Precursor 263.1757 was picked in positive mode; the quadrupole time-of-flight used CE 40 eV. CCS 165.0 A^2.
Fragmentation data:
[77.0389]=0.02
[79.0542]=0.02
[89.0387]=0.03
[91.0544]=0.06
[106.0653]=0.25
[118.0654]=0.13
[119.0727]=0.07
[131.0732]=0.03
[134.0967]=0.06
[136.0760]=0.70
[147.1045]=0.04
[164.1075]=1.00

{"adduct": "[M+H]+", "formula": "C15H22N2O2", "smiles": "CCN(CC(=O)N(C)C1CC1)c1cccc(CO)c1"}
